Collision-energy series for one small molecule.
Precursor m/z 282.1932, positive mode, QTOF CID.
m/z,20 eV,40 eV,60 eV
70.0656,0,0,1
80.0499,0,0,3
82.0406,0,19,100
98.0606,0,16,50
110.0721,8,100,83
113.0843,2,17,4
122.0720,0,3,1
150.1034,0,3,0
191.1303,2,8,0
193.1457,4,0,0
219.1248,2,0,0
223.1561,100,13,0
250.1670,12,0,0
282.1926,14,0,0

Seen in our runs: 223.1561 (C11H19N4O+) tops the low-energy scan, 82.0406 (C3H4N3+) tops the high-energy scan.
1. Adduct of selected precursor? [M+H]+
2. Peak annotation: 250.1670 C12H20N5O+, 223.1561 C11H19N4O+, 110.0721 C5H8N3+, 98.0606 C5H8NO+, 82.0406 C3H4N3+
3. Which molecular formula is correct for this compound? C13H23N5O2
4. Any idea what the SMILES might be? CCn1ncc(CN2CCCC2(COC)C(=O)NC)n1
5. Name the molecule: 1-[(2-ethyl-2H-1,2,3-triazol-4-yl)methyl]-2-(methoxymethyl)-N-methylpyrrolidine-2-carboxamide
